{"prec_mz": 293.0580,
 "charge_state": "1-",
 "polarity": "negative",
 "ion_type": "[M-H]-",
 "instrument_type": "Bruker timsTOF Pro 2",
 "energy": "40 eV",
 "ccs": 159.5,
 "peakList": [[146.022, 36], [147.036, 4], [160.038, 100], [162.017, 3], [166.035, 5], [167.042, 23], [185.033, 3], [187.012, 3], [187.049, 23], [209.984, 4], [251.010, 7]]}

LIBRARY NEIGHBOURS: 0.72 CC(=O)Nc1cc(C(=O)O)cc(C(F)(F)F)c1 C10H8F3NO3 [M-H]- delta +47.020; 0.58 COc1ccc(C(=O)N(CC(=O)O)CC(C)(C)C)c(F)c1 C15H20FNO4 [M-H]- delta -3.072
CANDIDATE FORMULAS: C10H16Cl2N4O2 (+0.8 ppm), C11H13F3N2O2S (+1.0 ppm), C6H16F2N4O3S2 (+7.1 ppm); 57 CHNOPSFCl formulas within 10 ppm
FORMULA: C11H13F3N2O2S
FRAGMENTS: 251.010 C8H6F3N2O2S-, 209.984 C6H3F3NO2S-, 146.022 C6H3F3N-
GROUPS: sulfonamide, pyridine, trifluoromethyl
SMILES: c1nc(C(F)(F)F)ccc1S(=O)(=O)NC1CC(C)C1
